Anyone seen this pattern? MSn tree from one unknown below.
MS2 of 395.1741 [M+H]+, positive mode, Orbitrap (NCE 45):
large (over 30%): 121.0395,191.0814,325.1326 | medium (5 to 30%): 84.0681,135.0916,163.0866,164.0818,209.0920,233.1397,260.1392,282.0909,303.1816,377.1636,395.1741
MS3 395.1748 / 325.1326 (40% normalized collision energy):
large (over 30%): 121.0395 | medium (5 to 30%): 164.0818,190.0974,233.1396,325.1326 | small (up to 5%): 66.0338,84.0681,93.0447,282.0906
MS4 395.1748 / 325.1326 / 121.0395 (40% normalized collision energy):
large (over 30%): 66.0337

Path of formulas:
C18H27N4O4S+, minus C4H6O gives C14H21N4O3S+, minus C8H16N2O2S gives C6H5N2O+
Question: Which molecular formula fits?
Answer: C18H26N4O4S
Question: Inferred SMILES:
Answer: CC(C)C(=O)Nc1cc(C(=O)N2CCN(C3CCS(=O)(=O)C3)CC2)ccn1
